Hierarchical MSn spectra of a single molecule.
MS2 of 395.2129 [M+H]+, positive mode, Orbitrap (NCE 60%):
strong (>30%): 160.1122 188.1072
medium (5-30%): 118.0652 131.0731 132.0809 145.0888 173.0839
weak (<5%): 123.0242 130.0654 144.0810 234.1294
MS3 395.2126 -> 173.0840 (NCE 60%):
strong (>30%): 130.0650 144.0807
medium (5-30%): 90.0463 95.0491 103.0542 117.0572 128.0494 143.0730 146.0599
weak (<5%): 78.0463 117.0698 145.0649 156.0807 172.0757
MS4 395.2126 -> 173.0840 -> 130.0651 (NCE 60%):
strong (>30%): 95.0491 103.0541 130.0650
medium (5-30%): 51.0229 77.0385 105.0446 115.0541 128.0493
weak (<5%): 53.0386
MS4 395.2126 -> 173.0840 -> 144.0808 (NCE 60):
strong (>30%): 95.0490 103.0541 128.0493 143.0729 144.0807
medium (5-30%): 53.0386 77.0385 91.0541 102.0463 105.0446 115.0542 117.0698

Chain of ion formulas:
C24H28FN2O2+ -(C13H17FNO)-> C11H11NO+ -(C2H3O)-> C9H8N+
C24H28FN2O2+ -(C13H17FNO)-> C11H11NO+ -(CHO)-> C10H10N+
State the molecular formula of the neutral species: C24H27FN2O2
What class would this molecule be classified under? Carbonyl compounds
Molecular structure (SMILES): CC1(C)C(=O)N(CCN2CCC(C(=O)c3ccc(F)cc3)CC2)c2ccccc21
